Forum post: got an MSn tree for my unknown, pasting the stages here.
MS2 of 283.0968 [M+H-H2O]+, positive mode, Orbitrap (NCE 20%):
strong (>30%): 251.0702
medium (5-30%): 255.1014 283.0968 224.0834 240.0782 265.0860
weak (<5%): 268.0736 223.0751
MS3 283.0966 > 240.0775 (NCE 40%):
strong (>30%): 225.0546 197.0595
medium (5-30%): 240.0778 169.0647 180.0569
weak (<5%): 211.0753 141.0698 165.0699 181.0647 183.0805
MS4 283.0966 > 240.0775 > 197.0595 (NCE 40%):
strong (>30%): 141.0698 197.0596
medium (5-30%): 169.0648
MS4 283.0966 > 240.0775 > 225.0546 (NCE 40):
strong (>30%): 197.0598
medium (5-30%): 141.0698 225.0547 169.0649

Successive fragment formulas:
C17H15O4+ -(C2H3O)-> C15H12O3+ -(C2H3O)-> C13H9O2+
C17H15O4+ -(C2H3O)-> C15H12O3+ -(CH3)-> C14H9O3+
So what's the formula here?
C17H16O5
Can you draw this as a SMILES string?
COc1cccc(C(O)C2OC(=O)c3ccccc32)c1OC
